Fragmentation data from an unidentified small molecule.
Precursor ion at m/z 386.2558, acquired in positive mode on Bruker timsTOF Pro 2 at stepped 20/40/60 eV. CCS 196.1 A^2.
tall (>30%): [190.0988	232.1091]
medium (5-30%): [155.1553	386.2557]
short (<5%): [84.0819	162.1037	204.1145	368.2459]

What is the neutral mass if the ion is [M+H]+? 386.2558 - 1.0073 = 385.2485 Da.
Formula: C21H31N5O2, +1.9 ppm, RDBE 9 (one of 31 candidates at 10 ppm).
Identify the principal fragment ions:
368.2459 C21H30N5O+, loss of water (H2O)
232.1091 C12H14N3O2+, loss of C9H18N2
204.1145 C11H14N3O+, loss of C10H18N2O
190.0988 C10H12N3O+, loss of C11H20N2O
155.1553 C9H19N2+, loss of C12H13N3O2
84.0819 C5H10N+, loss of C16H22N4O2
Proposed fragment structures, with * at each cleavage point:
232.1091 *C(=O)CCc1c(C)c2c(C)nn(C)c2[nH]c1=O
204.1145 *CCc1c(C)c2c(C)nn(C)c2[nH]c1=O
190.0988 *Cc1c(C)c2c(C)nn(C)c2[nH]c1=O
155.1553 *N1CCC(CN2CCCC2)C1
We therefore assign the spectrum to Cc1nn(C)c2[nH]c(=O)c(CCC(=O)N3CCC(CN4CCCC4)C3)c(C)c12, a compound of formula C21H31N5O2.
Similar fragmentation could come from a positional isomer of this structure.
